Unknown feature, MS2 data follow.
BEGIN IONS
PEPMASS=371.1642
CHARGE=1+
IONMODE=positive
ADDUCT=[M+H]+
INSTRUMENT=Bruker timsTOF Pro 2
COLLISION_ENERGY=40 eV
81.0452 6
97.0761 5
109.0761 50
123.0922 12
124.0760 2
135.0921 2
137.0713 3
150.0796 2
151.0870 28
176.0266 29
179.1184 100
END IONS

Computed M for [M+H]+: 371.1642 - 1.0073 = 370.1569
84 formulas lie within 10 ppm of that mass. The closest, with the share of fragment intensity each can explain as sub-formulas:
C15H20F2N6O3 +1.2 ppm, 100%
C18H22N6OS -1.8 ppm, 100%
C12H21F3N6O4 -1.9 ppm, 100%
C20H23ClN4O +2.4 ppm, 100%
Although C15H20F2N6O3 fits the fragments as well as C20H23ClN4O does, the formula is C20H23ClN4O (+2.4 ppm, RDBE 11).
Working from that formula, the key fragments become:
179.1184 C10H15N2O+, loss of C10H9ClN2
176.0266 C10H7ClN+, loss of C10H17N3O
151.0870 C8H11N2O+, loss of C12H13ClN2
123.0922 C7H11N2+, loss of C13H13ClN2O
109.0761 C6H9N2+, loss of C14H15ClN2O
97.0761 C5H9N2+, loss of C15H15ClN2O
81.0452 C4H5N2+, loss of C16H19ClN2O
Substructure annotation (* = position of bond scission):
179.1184 *C1CCCOC1c1cnn(CC)c1
176.0266 *Cc1cc(Cl)cc2cccnc12
109.0761 *C(*)c1cnn(CC)c1
97.0761 *c1cnn(CC)c1
Note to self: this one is CCn1cc(C2OCCCC2NCc2cc(Cl)cc3cccnc23)cn1, C20H23ClN4O.
